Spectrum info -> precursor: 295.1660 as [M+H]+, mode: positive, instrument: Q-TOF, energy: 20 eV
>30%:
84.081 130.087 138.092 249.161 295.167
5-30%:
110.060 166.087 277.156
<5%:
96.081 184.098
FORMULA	C15H22N2O4
SMILES	C(=O)(O)C1(NC(=O)C(C)Cc2c(C)noc2C)CCCC1
NAME	1-[3-(3,5-dimethyl-1,2-oxazol-4-yl)-2-methylpropanamido]cyclopentane-1-carboxylic acid
